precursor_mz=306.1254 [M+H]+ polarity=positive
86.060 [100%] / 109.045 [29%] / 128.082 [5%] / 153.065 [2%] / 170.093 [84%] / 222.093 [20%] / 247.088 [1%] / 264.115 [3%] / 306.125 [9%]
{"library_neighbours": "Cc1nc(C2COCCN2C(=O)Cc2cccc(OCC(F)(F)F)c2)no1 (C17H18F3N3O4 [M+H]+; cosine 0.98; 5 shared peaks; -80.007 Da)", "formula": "C15H16FN3O3", "precursor_ion": "C15H17FN3O3+", "fragments": "222.093 C12H13FNO2+; 128.082 C5H10N3O+; 109.045 C7H6F+; 86.060 C4H8NO+", "smiles": "Fc1ccccc1CC(=O)N1CCOCC1c1noc(C)n1", "name": "2-(2-fluorophenyl)-1-[3-(5-methyl-1,2,4-oxadiazol-3-yl)morpholin-4-yl]ethan-1-one", "instrument": "Bruker timsTOF Pro 2", "collision_energy": "20 eV", "ccs": "165.8"}
